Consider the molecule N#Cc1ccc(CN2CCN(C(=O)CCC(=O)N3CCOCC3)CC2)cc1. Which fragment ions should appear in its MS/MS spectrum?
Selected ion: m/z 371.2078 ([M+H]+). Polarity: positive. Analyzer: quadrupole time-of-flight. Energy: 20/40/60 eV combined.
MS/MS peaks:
strong (>30%): 116.050 [C8H6N+] 170.082 [C8H12NO3+] 284.139 [C16H18N3O2+]
medium (5-30%): 114.055 [C5H8NO2+] 142.087 [C7H12NO2+] 200.118 [C12H14N3+] 256.145 [C15H18N3O+] 371.208 [C20H27N4O3+]
